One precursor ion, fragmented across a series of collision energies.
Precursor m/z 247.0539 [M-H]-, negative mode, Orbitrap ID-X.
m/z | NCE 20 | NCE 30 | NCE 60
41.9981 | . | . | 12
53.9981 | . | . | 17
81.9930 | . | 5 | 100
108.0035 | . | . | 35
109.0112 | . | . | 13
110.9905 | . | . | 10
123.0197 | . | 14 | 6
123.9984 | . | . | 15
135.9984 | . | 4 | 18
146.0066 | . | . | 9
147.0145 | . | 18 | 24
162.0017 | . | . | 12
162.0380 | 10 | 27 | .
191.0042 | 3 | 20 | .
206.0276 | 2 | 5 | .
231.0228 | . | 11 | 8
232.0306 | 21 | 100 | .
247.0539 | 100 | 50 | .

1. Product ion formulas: 232.0306 C11H8N2O2S-, 231.0228 C11H7N2O2S-, 135.9984 C7H4OS-, 123.0197 C5H3N2O2-, 109.0112 C6H5S-, 108.0035 C6H4S-, 41.9981 CNO-
2. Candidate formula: C12H12N2O2S
3. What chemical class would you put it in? Organic oxygen compounds > Organooxygen compounds > Carbonyl compounds
4. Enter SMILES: CSc1ccc(C(=O)c2[nH]c(=O)[nH]c2C)cc1
5. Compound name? Enoximone
